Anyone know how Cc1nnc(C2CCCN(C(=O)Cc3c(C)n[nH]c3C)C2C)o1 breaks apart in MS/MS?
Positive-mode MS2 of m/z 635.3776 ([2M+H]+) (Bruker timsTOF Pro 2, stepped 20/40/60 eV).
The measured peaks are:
high, 30-100%: 182.1295 [C9H16N3O+] / 318.1933 [C16H24N5O2+] | mid, 5-30%: 109.0766 [C6H9N2+] / 139.0872 [C7H11N2O+] | low, 0-5%: 165.1034 [C9H13N2O+]
Ion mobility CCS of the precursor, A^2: 245.4
